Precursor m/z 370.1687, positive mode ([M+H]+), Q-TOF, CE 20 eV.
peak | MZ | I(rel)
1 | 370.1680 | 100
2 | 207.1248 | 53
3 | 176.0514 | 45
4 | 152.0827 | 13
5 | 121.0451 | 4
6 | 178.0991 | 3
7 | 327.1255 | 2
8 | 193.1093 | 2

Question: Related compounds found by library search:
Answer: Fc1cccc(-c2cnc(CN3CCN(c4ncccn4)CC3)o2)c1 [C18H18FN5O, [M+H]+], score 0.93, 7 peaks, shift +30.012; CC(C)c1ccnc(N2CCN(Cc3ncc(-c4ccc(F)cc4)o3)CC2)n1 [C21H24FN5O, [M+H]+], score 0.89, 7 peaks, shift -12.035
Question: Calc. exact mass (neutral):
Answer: 369.1601
Question: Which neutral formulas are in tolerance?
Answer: C19H20FN5O2 (+3.6 ppm), C15H25F2NO7 (+4.1 ppm), C16H24FN5O2S (-5.6 ppm), C12H25FN5O5P (+10.0 ppm); 59 CHNOPSFCl formulas within 10 ppm
Question: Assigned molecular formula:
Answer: C19H20FN5O2
Question: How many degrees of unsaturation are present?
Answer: 12
Question: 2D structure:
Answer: COc1ccnc(N2CCN(Cc3ncc(-c4ccc(F)cc4)o3)CC2)n1
